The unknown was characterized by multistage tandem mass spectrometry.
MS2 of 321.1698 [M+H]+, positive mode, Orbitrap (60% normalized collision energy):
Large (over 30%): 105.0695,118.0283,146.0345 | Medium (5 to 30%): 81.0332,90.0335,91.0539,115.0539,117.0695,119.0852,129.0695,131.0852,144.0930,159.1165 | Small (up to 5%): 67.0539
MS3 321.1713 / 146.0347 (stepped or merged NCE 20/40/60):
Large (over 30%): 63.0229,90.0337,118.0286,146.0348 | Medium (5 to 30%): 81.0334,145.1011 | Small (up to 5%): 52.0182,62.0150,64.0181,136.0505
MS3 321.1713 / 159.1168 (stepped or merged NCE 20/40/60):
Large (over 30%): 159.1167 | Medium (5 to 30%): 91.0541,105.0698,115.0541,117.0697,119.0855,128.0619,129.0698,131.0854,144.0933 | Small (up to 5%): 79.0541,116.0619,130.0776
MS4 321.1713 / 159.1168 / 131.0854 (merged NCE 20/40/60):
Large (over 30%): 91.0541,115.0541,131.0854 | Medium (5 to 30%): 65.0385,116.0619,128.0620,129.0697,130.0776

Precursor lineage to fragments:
C19H21N4O+, minus C12H17N gives C7H4N3O+
C19H21N4O+, minus C7H6N4O gives C12H15+, minus C2H4 gives C10H11+
Formula	C19H20N4O
Smiles	C1CC(c2ccccc2C)CCN1C(=O)c1ccc2n[nH]nc2c1
